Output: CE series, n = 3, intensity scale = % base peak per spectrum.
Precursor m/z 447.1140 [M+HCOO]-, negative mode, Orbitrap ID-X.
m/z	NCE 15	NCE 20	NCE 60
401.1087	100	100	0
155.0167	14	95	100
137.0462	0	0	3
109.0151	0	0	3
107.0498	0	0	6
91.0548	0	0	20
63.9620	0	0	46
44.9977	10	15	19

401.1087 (C19H18FN4O3S-) dominates at low energy and 155.0167 (C7H7O2S-) at high energy.
Formula: C19H19FN4O3S
Smiles: Cc1ccc(S(=O)(=O)CCC(=O)Nc2ncn(Cc3cccc(F)c3)n2)cc1
